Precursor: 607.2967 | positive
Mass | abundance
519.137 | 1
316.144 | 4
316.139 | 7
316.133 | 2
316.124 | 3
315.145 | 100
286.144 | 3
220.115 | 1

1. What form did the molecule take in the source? [2M+Na]+
2. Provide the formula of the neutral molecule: C14H20N4O3
3. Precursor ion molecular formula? C28H40N8NaO6+
4. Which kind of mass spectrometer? Bruker timsTOF Pro 2
5. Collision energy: 40 eV
6. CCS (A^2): 235.3
